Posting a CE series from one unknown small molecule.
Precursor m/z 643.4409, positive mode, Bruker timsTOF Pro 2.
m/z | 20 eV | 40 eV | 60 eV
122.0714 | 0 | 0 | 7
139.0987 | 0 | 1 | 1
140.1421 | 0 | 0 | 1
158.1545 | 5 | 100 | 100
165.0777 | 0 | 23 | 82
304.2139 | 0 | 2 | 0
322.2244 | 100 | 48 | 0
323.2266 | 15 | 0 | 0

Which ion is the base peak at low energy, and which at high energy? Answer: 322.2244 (C16H28N5O2+) and 158.1545 (C9H20NO+), respectively.
1. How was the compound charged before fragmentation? [2M+H]+
2. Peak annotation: 322.2244 C16H28N5O2+; 165.0777 C7H9N4O+; 158.1545 C9H20NO+
3. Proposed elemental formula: C16H27N5O2
4. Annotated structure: CC(O)CN(C(=O)NCc1nnc2n1CCC2)C1CCCCC1
